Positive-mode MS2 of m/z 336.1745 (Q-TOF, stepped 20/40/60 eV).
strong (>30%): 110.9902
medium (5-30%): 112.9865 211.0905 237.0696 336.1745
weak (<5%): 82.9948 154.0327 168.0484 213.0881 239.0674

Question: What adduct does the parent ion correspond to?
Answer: [M+H]+
Question: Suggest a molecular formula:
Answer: C17H25N3O2S
Question: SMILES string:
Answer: CCCC1CC1NC(=O)N1CCCN(C(=O)c2cccs2)CC1
